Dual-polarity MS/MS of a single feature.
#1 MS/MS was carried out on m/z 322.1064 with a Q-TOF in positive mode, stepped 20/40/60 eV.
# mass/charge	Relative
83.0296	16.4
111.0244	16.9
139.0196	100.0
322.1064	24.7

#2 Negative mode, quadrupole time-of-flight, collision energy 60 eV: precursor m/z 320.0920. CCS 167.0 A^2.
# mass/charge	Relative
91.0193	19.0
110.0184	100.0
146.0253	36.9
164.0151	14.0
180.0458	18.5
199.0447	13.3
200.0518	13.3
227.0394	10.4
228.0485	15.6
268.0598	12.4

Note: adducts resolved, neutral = 321.0991 from 322.1064 as [M+H]+, 321.0993 from 320.0920 as [M-H]-.
Q: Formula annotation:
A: C14H15F4NO3
Q: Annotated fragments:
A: from the [M+H]+ precursor, 111.0244 C6H4FO+, 83.0296 C5H4F+
Q: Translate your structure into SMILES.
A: COC1(C(F)(F)F)CCCN(C(=O)c2cccc(O)c2F)C1
Q: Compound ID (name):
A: 2-fluoro-3-[3-methoxy-3-(trifluoromethyl)piperidine-1-carbonyl]phenol
